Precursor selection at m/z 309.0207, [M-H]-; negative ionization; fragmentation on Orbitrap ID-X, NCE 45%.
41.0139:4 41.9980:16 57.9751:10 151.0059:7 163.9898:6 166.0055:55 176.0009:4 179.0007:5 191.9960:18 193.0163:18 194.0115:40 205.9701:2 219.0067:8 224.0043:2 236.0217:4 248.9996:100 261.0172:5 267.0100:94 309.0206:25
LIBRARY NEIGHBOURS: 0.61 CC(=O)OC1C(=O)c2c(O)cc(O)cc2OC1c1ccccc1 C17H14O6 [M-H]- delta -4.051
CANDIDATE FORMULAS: C8H9F3N6S2 (-0.8 ppm), C6H11F4N4O2PS (+1.1 ppm), C7H16FO8PS (-2.5 ppm), C12H11ClN4O2S (-3.7 ppm), C10H5ClF2N8 (-4.5 ppm); 47 CHNOPSFCl formulas within 5 ppm
FORMULA: C12H11ClN4O2S
NEUTRAL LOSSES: C2H2O (ketene) to 267.0100
DIAGNOSTIC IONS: 41.9980 = cyanate
SMILES: CSc1nc(=O)c(-c2cc(Cl)ccc2NC(C)=O)n[nH]1
